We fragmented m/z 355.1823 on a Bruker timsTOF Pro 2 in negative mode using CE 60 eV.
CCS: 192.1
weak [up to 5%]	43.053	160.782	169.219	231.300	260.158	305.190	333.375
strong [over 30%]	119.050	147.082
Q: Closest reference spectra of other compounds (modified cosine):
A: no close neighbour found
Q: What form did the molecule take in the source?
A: [M-H]-
Q: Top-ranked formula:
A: C21H25FN2O2
Q: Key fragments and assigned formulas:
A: 119.050 C8H7O-
Q: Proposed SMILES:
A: CN(C)CC(NC(=O)C1CCCc2c(O)cccc21)c1ccc(F)cc1
